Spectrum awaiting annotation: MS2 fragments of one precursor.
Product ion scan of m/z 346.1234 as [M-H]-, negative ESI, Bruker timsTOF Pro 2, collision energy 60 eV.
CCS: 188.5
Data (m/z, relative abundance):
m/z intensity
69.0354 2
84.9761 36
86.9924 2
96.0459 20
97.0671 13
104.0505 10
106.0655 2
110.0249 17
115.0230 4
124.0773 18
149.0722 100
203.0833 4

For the [M-H]- case the neutral comes to 346.1234 + 1.0073 = 347.1307 Da.
Accurate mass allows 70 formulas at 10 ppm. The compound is C17H21N3O3S (+0.9 ppm, 9 rings plus double bonds).
The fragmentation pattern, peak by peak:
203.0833 C11H11N2O2-, loss of C6H9NOS
149.0722 C8H9N2O-, loss of C9H11NO2S
124.0773 C7H10NO-, loss of C10H10N2O2S
115.0230 C5H7OS-, loss of C12H13N3O2
104.0505 C7H6N-, loss of C10H14N2O3S
97.0671 C6H9O-, loss of C11H11N3O2S
96.0459 C5H6NO-, loss of C12H14N2O2S
84.9761 C3HOS-, loss of C14H19N3O2
Putative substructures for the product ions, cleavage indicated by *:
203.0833 *CC(*)C(=O)Nc1ccc(CC(N)=O)cc1
149.0722 *Nc1ccc(CC(N)=O)cc1
104.0505 *Cc1ccc(N*)cc1
96.0459 *N(*)C(=O)C1CCC1
Result: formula C17H21N3O3S, SMILES NC(=O)Cc1ccc(NC(=O)C2CSCN2C(=O)C2CCC2)cc1
